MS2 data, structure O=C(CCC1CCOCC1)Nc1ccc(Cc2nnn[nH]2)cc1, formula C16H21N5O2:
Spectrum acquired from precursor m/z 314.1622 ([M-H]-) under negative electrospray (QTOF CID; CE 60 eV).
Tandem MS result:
92.0507 / 0.90 | 114.0365 / 0.05 | 115.0269 / 0.05 | 116.0496 / 0.20 | 117.0455 / 0.65 | 118.0652 / 0.73 | 119.0613 / 0.99 | 120.0444 / 0.06 | 129.0349 / 0.05 | 130.0538 / 0.65 | 133.0432 / 0.06 | 143.0259 / 0.05 | 144.0564 / 1.00 | 146.0723 / 0.22 | 157.0410 / 0.10 | 172.0511 / 0.09 | 180.1029 / 0.14 | 245.1386 / 0.04 | 257.1297 / 0.09
